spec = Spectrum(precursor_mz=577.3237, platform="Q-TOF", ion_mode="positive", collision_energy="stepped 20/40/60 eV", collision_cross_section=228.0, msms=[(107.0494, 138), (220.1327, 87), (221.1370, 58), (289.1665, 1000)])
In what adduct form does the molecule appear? [2M+H]+
What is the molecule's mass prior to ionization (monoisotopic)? 288.1586
Neutral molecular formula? C15H20N4O2
Which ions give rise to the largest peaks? 289.1665 C15H21N4O2+, 220.1327 C13H18NO2+, 107.0494 C7H7O+
Which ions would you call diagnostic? 107.0494 = hydroxybenzyl
Which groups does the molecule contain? amide; phenol; benzene ring
SMILES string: CC(CCc1ccc(O)cc1)NC(=O)CCn1ccnn1
